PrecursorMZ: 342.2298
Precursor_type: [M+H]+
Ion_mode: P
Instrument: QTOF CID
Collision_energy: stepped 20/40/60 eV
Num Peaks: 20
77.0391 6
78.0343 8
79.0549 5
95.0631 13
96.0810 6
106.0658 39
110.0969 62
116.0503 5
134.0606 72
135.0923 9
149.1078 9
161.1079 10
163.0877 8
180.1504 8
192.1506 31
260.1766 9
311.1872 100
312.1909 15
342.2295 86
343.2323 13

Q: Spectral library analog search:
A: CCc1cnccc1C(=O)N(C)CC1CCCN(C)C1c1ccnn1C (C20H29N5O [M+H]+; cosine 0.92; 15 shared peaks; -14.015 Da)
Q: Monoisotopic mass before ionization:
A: 341.2216
Q: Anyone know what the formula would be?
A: C19H27N5O
Q: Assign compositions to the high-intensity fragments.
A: 311.1872 C18H23N4O+; 260.1766 C15H22N3O+; 192.1506 C11H18N3+; 161.1079 C10H13N2+; 149.1078 C9H13N2+; 134.0606 C8H8NO+; 110.0969 C7H12N+; 106.0658 C7H8N+
Q: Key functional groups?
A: amide, tertiary amine, pyridine, piperidine, pyrazole
Q: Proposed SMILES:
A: CCc1cnccc1C(=O)NCC1CCCN(C)C1c1ccnn1C
